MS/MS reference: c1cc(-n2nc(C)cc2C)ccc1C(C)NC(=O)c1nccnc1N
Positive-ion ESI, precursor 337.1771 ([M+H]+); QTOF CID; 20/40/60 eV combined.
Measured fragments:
30-100%: 199.1240 [C13H15N2+]
5-30%: 143.0737 / 159.0927 [C10H11N2+]
0-5%: 91.0549 [C7H7+] / 117.0618 / 157.0877 / 158.0954 / 172.1036 / 184.1001 [C12H12N2+]
